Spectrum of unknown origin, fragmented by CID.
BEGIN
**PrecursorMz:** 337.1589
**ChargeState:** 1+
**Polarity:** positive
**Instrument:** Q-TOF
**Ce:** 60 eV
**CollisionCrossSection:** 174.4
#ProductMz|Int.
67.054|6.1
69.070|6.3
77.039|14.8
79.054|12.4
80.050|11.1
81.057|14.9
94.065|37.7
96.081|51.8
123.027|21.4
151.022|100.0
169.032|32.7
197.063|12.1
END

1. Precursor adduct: [M+H]+
2. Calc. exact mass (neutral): 336.1508
3. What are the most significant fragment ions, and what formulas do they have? 169.032 C8H9O2S+; 151.022 C8H7OS+; 123.027 C7H7S+; 96.081 C6H10N+; 94.065 C6H8N+; 81.057 C5H7N+; 79.054 C6H7+; 77.039 C6H5+
4. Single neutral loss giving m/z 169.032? C9H16N2O
5. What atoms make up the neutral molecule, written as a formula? C17H24N2O3S
6. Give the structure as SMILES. CCS(=O)(=O)c1ccccc1CCNC(=O)C12CCC1CNC2
